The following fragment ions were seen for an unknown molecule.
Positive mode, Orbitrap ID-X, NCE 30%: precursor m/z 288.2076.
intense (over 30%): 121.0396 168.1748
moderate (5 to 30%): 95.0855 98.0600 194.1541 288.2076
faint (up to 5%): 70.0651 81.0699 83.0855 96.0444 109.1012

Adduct [M+H]+ -> M = 288.2076 - 1.0073 = 287.2003 Da
Within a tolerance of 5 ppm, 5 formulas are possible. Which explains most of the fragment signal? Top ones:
C17H25N3O +2.0 ppm, 100%
C14H26FN3O2 -2.0 ppm, 60%
C7H23F2N9O +3.3 ppm, 3%
C15H30NO2P -3.8 ppm, 60%
C16H30ClNO -4.4 ppm, 56%
C17H25N3O explains the most fragment signal, so it is taken as the formula (+2.0 ppm, 7 rings plus double bonds).
Working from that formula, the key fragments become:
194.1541 C12H20NO+, loss of C5H6N2
168.1748 C11H22N+, loss of C6H4N2O
121.0396 C6H5N2O+, loss of C11H21N
98.0600 C5H8NO+, loss of C12H18N2
95.0855 C7H11+, loss of C10H15N3O
Interpreted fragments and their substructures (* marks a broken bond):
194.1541 *C(=O)N1CCCC1CC1CCCCC1
168.1748 *N1CCCC1CC1CCCCC1
121.0396 *C(=O)Nc1ccncc1
98.0600 *C(=O)N1CCCC1*
Assigned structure C1CCCC(CC2CCCN2C(=O)Nc2ccncc2)C1; molecular formula C17H25N3O.
Note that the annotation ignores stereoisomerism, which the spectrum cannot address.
